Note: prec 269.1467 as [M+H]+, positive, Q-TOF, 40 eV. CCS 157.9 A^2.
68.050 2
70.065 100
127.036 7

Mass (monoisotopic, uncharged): 268.1387
Candidate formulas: C16H22ClF (+0.1 ppm), C14H18F2N2O (+2.6 ppm), C7H15F3N8 (+8.4 ppm); 17 CHNOPSFCl formulas within 10 ppm
Give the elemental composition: C14H18F2N2O
MS2 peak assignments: 127.036 C7H5F2+; 70.065 C4H8N+
Telltale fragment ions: 70.065 = pyrrolinium (proline/pyrrolidine immonium)
Functional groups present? amide; secondary amine; benzene ring; pyrrolidine; aryl fluoride
Compound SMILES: O=C(NCCCc1cc(F)cc(F)c1)C1CCCN1
